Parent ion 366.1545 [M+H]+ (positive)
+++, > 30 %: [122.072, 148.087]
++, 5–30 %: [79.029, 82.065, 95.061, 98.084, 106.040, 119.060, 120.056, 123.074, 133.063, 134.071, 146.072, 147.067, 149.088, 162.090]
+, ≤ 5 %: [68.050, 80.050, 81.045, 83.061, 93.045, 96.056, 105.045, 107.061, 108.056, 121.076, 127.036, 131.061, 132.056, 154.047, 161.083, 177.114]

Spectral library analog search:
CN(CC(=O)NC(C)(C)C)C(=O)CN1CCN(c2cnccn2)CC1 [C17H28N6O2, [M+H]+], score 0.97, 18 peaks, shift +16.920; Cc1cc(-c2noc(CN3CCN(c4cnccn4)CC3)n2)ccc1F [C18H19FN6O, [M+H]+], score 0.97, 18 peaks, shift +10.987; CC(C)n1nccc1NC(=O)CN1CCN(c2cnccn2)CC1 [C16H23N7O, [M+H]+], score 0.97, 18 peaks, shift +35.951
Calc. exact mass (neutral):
365.1463
Candidate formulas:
C18H23NO7 (-0.6 ppm), C17H18F3N5O (+2.4 ppm), C18H27Cl2F2N (-4.5 ppm), C12H25ClN7O2P (-6.5 ppm); 70 CHNOPSFCl formulas within 10 ppm
Neutral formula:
C17H18F3N5O
Translate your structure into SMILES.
O=C(CN1CCN(c2cnccn2)CC1)Nc1ccccc1C(F)(F)F
Instrument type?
Bruker timsTOF Pro 2
CE:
60 eV
Collision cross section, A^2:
186.4
